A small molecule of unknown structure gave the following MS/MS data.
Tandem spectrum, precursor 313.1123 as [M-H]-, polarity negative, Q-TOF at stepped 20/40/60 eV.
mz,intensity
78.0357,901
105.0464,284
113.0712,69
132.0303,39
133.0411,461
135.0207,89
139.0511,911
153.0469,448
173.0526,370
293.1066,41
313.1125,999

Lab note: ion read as [M-H]-, so M = 313.1123 + 1.0073 = 314.1196 Da.
Accurate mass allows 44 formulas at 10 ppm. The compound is C13H16F2N4O3 (+1.7 ppm, 7 rings plus double bonds).
How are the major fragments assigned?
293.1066 C13H14FN4O3-, loss of hydrogen fluoride (FH)
173.0526 C7H7F2N2O-, loss of C6H8N2O2
153.0469 C7H6FN2O-, loss of C6H9FN2O2
139.0511 C6H7N2O2-, loss of C7H8F2N2O
133.0411 C7H5N2O-, loss of C6H10F2N2O2
113.0712 C5H9N2O-, loss of C8H6F2N2O2
105.0464 C6H5N2-, loss of C7H10F2N2O3
Fragment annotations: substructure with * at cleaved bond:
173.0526 *Nc1cccnc1OCC(F)F
139.0511 *C(=O)N1CCNC(=O)CC1
113.0712 *N1CCNC(=O)CC1
Formula C13H16F2N4O3 - structure O=C1CCN(C(=O)Nc2cccnc2OCC(F)F)CCN1.
